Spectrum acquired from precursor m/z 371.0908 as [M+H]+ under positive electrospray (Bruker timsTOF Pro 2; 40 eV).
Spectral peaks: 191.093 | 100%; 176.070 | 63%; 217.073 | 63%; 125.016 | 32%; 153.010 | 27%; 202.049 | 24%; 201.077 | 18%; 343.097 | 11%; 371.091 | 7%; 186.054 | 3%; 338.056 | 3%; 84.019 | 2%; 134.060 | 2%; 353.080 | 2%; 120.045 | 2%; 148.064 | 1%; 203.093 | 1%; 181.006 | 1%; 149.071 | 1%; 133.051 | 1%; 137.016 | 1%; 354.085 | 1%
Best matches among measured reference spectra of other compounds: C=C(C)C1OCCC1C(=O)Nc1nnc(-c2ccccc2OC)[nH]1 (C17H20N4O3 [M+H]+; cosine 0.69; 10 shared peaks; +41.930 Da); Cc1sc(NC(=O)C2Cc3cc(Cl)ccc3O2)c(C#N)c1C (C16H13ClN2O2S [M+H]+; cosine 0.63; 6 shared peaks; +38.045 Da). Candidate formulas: C10H17Cl2FN8O2 (-0.1 ppm), C18H15ClN4O3 (+0.7 ppm), C16H20ClN2O4P (-3.8 ppm); 157 CHNOPSFCl formulas within 10 ppm. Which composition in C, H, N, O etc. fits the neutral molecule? C18H15ClN4O3. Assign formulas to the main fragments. 217.073 C10H9N4O2+; 191.093 C9H11N4O+; 125.016 C7H6Cl+. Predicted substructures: amide; methoxy; benzene ring; aryl chloride. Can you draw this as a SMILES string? COc1ccccc1-c1nnc(NC(=O)C2Cc3cc(Cl)ccc3O2)[nH]1.
